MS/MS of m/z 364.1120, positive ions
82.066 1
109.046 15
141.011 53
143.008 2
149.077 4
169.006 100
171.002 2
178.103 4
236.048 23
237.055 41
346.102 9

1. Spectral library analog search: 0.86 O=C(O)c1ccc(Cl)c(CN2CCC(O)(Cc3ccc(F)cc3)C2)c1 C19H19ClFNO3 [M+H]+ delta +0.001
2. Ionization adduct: [M+H]+
3. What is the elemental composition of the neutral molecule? C19H19ClFNO3
4. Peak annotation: 346.102 C19H18ClFNO2+, 236.048 C12H11ClNO2+, 178.103 C11H13FN+, 149.077 C10H10F+, 109.046 C7H6F+
5. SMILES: Clc1cc(CN2CCC(O)(Cc3ccc(F)cc3)C2)ccc1C(=O)O
6. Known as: 2-chloro-4-({3-[(4-fluorophenyl)methyl]-3-hydroxypyrrolidin-1-yl}methyl)benzoic acid
7. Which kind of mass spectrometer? Bruker timsTOF Pro 2
8. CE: 40 eV
9. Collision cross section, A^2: 188.6
